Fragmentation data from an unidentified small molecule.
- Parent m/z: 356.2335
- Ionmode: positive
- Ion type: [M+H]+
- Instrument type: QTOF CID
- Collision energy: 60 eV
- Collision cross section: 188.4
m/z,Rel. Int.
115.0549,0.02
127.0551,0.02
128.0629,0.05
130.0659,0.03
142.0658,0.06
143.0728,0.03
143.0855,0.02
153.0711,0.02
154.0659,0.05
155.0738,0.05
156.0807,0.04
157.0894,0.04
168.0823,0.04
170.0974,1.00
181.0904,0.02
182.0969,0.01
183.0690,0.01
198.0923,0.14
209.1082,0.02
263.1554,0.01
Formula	C21H29N3O2
Smiles	Cc1nc2ccccc2c(C)c1CC(=O)N1CCC(OCCCN)CC1
